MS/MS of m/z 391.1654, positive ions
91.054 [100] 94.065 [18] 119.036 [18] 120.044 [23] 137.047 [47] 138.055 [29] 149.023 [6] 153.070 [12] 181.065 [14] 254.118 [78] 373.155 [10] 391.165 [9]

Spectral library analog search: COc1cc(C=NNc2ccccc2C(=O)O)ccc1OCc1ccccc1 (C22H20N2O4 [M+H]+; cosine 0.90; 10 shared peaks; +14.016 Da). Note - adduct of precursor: [M+H]+. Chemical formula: C23H22N2O4. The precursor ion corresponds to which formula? C23H23N2O4+. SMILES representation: CCOc1cc(C=NNc2ccccc2C(=O)O)ccc1OCc1ccccc1. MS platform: Orbitrap ID-X. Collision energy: NCE 20/30/60 merged.
